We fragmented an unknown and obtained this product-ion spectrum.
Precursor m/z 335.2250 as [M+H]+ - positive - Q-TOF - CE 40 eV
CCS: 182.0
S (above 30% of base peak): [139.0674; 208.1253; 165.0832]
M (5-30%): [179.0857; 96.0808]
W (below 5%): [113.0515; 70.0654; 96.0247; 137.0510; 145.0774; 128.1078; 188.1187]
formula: C18H27FN4O
smiles: CC(C(=O)N1CCCCCC1)N1CCN(c2ncccc2F)CC1
name: 1-(azepan-1-yl)-2-[4-(3-fluoropyridin-2-yl)piperazin-1-yl]propan-1-one
